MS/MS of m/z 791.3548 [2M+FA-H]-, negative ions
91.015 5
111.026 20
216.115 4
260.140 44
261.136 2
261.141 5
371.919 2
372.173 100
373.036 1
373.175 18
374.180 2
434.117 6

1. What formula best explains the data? C20H24FN3O3
2. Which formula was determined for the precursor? C41H49F2N6O8-
3. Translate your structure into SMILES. O=C(c1n[nH]c2c1CC(C)OC2C)N1CCC(Oc2ccc(F)cc2)CC1
4. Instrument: Bruker timsTOF Pro 2
5. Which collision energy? 60 eV
6. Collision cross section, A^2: 272.5
